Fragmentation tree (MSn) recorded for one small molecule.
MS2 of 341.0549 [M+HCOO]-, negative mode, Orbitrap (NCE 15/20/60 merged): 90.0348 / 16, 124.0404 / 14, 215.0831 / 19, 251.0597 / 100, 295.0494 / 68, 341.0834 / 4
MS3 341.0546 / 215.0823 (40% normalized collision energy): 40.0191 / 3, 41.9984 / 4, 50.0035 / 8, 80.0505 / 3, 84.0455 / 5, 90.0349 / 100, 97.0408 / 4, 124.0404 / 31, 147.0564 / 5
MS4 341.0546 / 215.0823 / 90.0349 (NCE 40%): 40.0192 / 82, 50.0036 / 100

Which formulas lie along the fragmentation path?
C14H14ClN2O6-, minus C2H3ClO4 gives C12H11N2O2-, minus C6H7NO2 gives C6H4N-
1. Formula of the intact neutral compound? C13H13ClN2O4
2. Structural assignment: O=C(CNC(=O)C1CC1)Nc1ccc(Cl)c(C(=O)O)c1
